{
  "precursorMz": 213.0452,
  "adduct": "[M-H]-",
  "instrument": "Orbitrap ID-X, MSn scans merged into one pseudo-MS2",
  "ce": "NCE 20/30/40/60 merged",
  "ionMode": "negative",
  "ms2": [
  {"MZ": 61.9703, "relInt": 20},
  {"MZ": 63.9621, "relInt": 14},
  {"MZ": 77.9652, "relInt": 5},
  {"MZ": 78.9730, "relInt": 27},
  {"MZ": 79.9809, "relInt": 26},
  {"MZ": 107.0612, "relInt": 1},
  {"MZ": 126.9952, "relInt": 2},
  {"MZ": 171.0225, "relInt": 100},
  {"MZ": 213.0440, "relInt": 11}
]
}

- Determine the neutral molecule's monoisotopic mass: 214.0524
- Formula, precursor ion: C7H9N4O2S-
- What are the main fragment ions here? 63.9621 O2S-
- Fragment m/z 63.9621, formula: O2S-
- Assign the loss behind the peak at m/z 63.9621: C7H9N4
- What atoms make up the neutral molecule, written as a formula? C7H10N4O2S
- RDBE: 5
- Which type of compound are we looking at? Benzenesulfonamides
- Functional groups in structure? aniline nitrogen; sulfonamide; guanidine; benzene ring
- Give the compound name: sulfaguanidine
- Give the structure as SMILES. NC(N)=NS(=O)(=O)c1ccc(N)cc1
